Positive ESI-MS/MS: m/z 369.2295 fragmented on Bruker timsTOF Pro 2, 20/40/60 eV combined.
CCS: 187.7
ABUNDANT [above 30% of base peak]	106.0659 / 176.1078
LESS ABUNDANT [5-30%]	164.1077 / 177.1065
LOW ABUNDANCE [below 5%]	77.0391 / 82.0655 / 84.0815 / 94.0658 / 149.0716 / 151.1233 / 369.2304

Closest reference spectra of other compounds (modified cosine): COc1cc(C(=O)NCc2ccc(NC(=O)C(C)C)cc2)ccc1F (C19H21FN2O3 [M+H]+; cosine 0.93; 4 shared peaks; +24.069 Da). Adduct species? [M+H]+. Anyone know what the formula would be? C21H28N4O2. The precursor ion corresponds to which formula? C21H29N4O2+. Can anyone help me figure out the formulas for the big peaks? 176.1078 C11H14NO+; 164.1077 C10H14NO+; 106.0659 C7H8N+. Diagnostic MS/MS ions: 84.0815 = tetrahydropyridinium (piperidine type), 77.0391 = phenyl. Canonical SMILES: CC(C)C(=O)Nc1ccc(CNC(=O)N2CCC(n3cccc3)CC2)cc1.
